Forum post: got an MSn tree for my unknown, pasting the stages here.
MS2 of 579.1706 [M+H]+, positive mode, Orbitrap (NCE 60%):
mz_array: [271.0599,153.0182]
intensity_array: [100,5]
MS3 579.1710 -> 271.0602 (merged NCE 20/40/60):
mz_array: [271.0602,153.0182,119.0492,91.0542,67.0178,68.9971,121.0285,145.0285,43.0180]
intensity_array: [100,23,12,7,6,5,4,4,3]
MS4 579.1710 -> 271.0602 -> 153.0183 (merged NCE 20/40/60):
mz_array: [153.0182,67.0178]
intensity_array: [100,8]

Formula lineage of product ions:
C27H31O14+ -(C12H20O9)-> C15H11O5+
{"formula": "C27H30O14", "smiles": "CC1OC(Oc2ccc(-c3cc(=O)c4c(O)cc(OC5OC(CO)C(O)C(O)C5O)cc4o3)cc2)C(O)C(O)C1O"}
